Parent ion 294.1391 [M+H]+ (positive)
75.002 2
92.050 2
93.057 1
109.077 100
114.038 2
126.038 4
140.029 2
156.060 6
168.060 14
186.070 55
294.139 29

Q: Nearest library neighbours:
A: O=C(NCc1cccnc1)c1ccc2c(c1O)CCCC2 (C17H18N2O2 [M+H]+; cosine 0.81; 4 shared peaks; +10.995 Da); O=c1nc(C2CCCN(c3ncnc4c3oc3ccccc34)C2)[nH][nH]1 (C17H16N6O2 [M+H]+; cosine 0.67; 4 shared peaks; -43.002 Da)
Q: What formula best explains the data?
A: C13H19N5OS
Q: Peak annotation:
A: 186.070 C7H12N3OS+; 168.060 C7H10N3S+; 156.060 C6H10N3S+; 109.077 C6H9N2+
Q: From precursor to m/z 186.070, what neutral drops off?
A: C6H8N2
Q: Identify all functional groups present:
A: imidazole
Q: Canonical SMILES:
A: Cc1nc(CNc2nc(C3CCOCC3)ns2)[nH]c1C
Q: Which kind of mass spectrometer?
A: Bruker timsTOF Pro 2
Q: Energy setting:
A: stepped 20/40/60 eV
Q: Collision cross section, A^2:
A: 167.8
